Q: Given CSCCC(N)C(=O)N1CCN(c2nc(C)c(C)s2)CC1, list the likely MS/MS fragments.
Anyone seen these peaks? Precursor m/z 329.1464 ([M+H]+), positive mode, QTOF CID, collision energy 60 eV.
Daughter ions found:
    85.0113 = 36
    87.0276 = 202
    95.0618 = 28
    102.0383 = 58
    114.0378 = 78
    127.0337 = 37
    128.0540 = 176
    129.0490 = 87
    141.0488 = 175
    153.0484 = 85
    155.0646 = 1000
    180.0602 = 33
    181.0795 = 95
    196.0905 = 29
    198.1073 = 153
